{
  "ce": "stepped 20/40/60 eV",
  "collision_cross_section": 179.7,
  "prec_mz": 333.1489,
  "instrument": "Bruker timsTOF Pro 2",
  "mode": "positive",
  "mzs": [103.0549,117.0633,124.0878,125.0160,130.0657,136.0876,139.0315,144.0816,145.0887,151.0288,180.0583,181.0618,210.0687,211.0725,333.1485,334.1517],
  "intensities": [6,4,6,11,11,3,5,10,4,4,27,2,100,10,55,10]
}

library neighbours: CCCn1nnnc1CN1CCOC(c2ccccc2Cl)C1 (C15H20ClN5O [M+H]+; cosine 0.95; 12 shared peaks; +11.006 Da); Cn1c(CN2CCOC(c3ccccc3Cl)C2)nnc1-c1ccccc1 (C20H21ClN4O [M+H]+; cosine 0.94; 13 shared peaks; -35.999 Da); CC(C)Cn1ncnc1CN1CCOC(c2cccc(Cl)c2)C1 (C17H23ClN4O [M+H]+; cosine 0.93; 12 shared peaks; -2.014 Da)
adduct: [M+H]+
neutral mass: 332.1404
candidate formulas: C13H22FN4O3P (+0.8 ppm), C17H21ClN4O (+3.7 ppm), C12H21FN6O2S (-4.4 ppm), C14H24F4O2S (-5.1 ppm); 58 CHNOPSFCl formulas within 10 ppm
formula: C17H21ClN4O
groups: tertiary amine, benzene ring, morpholine, aryl chloride
smiles: Cn1c(CN2CCOC(c3ccccc3Cl)C2)nnc1C1CC1
